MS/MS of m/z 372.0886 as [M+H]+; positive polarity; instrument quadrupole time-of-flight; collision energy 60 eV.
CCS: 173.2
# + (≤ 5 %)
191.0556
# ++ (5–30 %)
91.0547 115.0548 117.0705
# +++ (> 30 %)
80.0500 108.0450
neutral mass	371.0803
formula	C17H16F3NO3S
fragments	91.0547 C7H7+, 80.0500 C5H6N+
groups	aniline nitrogen; sulfonamide; benzene ring; trifluoromethyl
smiles	O=S(=O)(Nc1ccccc1OCC(F)(F)F)c1ccc2c(c1)CCC2
